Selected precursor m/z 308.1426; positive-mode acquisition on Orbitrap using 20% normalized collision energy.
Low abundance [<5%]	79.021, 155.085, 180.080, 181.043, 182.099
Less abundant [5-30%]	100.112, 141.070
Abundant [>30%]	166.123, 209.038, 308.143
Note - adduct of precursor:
[M+H]+
What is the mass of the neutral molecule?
307.1354
Formula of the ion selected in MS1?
C15H22N3O2S+
Key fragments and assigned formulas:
209.038 C9H9N2O2S+; 166.123 C10H16NO+; 100.112 C6H14N+
Formula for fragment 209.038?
C9H9N2O2S+
From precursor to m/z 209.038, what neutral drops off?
C6H13N
Formula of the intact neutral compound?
C15H21N3O2S
Count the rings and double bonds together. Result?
7
What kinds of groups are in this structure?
amide; thioether; piperidine; pyrimidine
Elucidated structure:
Cc1cnc2n(c1=O)C(CC(=O)N1CCC(C)CC1)CS2
